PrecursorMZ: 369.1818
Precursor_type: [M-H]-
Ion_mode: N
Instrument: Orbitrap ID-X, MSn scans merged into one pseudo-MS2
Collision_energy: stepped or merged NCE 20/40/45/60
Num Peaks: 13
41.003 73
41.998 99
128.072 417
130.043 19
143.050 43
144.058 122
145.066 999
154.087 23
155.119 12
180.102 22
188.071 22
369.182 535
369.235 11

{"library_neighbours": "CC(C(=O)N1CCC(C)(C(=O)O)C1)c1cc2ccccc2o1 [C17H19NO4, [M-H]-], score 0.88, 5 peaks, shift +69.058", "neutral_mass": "370.1893", "formula": "C21H26N2O4", "fragments": "145.066 C10H9O-, 144.058 C10H8O-, 128.072 C6H10NO2-", "smiles": "Cc1cc2c(C(=O)NC3CC(N(CC(=O)O)CC4CC4)C3)coc2cc1C"}
